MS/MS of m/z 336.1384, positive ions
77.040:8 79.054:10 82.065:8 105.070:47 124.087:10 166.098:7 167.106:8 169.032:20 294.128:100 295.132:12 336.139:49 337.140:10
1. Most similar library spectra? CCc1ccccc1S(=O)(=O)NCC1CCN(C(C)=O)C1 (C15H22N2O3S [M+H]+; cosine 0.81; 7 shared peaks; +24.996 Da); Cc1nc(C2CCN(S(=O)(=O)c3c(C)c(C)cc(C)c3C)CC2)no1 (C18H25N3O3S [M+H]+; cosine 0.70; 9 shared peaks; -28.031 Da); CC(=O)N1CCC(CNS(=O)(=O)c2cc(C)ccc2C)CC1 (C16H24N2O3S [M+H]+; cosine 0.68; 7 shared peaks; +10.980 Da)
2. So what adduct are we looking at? [M+H]+
3. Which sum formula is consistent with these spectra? C16H21N3O3S
4. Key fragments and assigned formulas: 294.128 C14H20N3O2S+, 169.032 C8H9O2S+, 105.070 C8H9+
5. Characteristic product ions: 77.040 = phenyl
6. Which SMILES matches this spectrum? Cc1ccc(S(=O)(=O)N2CCC(c3noc(C)n3)CC2)c(C)c1
7. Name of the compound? 1-(2,4-dimethylbenzenesulfonyl)-4-(5-methyl-1,2,4-oxadiazol-3-yl)piperidine
8. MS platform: Bruker timsTOF Pro 2
9. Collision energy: stepped 20/40/60 eV
10. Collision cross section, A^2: 174.0
